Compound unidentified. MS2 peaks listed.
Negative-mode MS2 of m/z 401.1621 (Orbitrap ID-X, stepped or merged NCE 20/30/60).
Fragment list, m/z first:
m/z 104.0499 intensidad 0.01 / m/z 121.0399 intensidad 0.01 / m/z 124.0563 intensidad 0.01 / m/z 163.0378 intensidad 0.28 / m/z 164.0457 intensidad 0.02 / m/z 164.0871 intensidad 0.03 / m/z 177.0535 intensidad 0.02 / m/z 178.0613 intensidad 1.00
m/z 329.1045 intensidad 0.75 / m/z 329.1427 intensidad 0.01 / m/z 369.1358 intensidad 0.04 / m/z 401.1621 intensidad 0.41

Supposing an [M-H]- ion, M works out to 401.1621 + 1.0073 = 402.1694 Da.
formula_candidates=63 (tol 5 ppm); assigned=C20H23FN4O4; error=-2.4 ppm; rdbe=11
Product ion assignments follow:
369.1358 C19H18FN4O3-, loss of methanol (CH4O)
178.0613 C8H8N3O2-, loss of C12H14FNO2
Likely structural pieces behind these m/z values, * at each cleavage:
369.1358 *CCCn1c(C(=O)Nc2ccc(C)c(F)c2)cc2c(=O)n(C)c(=O)n(C)c21
178.0613 *c1cc2c(=O)n(C)c(=O)n(C)c2n1*
Our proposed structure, COCCCn1c(C(=O)Nc2ccc(C)c(F)c2)cc2c(=O)n(C)c(=O)n(C)c21, matches the formula C20H23FN4O4.
